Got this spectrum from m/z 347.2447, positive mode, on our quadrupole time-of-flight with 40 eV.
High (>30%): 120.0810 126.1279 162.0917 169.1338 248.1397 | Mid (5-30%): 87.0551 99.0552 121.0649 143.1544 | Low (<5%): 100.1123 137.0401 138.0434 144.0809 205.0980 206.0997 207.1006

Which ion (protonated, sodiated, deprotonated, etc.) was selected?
[M+H]+
Formula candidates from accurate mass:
C12H30N10S (-0.4 ppm), C19H30N4O2 (+1.6 ppm), C17H35N2O3P (-3.2 ppm); 17 CHNOPSFCl formulas within 10 ppm
Formula:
C19H30N4O2
Which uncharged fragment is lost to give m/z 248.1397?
C6H13N
Which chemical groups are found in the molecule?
amide, tertiary amine, urea, benzene ring, piperidine
Assigned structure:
CC(=O)Nc1ccc(CCNC(=O)NCCN2CCCCC2C)cc1
